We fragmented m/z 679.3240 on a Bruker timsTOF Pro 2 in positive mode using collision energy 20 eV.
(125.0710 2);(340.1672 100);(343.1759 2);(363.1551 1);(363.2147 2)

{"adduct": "[2M+H]+", "formula": "C19H21N3O3", "fragments": "340.1672 C19H22N3O3+", "groups": "amide; alcohol; benzene ring; pyridine", "smiles": "CC(=O)N1CC(CCC(=O)Nc2cnccc2CO)c2ccccc21"}
